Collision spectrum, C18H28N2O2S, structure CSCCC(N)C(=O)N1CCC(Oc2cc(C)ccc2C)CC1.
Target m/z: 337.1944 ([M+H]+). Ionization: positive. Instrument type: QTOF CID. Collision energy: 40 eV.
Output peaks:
strong (>30%): 84.082 [C5H10N+]	104.054 [C4H10NS+] | medium (5-30%): 206.155 [C13H20NO+]	289.192 [C17H25N2O2+]	139.087 [C7H11N2O+]	82.066 [C5H8N+]	111.092 [C6H11N2+] | weak (<5%): 168.126 [C9H16N2O+]
